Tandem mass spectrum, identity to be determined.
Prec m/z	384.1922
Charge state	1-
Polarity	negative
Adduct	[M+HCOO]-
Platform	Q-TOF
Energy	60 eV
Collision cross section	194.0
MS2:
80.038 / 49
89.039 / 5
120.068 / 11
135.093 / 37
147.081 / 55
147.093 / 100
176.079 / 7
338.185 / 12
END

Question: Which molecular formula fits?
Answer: C20H25N3O2
Question: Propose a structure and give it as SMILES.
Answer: C(c1ncc[nH]1)C1CCN(C(=O)c2cccc3c2OCC3(C)C)CC1
